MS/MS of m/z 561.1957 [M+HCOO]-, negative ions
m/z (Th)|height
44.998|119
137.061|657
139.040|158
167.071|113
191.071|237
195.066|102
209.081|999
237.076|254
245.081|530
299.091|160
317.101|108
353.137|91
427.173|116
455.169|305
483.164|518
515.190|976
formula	C27H32O10
fragments	515.190 C27H31O10-, 483.164 C26H27O9-, 245.081 C14H13O4-, 209.081 C11H13O4-, 137.061 C8H9O2-
neutral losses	CH2O2 (formic acid from the adduct) to 515.190
class	Eicosanoids
np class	Terpenoids > Triterpenoids
smiles	COC(=O)C(O)C1C2(C)CC3(O)C(C(=O)C2O)C24OC25CC(=O)OC(c2ccoc2)C5(C)CCC4C13C
main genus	Khaya
instrument	Orbitrap ID-X
collision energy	20% (normalized)
